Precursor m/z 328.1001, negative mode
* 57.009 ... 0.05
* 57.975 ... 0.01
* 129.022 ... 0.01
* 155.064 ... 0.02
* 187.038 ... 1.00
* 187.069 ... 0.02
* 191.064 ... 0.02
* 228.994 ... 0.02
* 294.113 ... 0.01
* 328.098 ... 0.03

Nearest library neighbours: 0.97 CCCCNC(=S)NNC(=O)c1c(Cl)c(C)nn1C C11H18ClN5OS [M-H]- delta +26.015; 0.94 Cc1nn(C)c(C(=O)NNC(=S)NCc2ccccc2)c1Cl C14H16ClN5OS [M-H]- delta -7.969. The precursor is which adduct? [M-H]-. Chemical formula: C13H20ClN5OS. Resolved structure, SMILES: Cc1nn(C)c(C(=O)NNC(=S)NC2CCCCC2)c1Cl. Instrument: Orbitrap ID-X. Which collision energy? NCE 30.
